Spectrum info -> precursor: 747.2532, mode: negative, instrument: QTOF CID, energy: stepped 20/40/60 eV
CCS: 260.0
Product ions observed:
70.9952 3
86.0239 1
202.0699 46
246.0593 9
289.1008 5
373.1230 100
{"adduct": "[2M-H]-", "formula": "C19H22N2O4S", "fragments": "373.1230 C19H21N2O4S-, 202.0699 C12H12NS-", "smiles": "CCc1ccc(-c2nc(C)c(C(=O)N3CCOC(CC(=O)O)C3)s2)cc1"}
